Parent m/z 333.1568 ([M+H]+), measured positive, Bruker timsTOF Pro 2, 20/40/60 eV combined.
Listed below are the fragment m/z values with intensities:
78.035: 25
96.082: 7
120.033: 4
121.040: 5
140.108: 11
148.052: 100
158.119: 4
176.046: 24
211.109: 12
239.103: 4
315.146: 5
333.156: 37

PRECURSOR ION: C16H21N4O4+
FORMULA: C16H20N4O4
SMILES: O=C(O)CCC1CCCN(C(=O)Cn2nc3ccccn3c2=O)C1
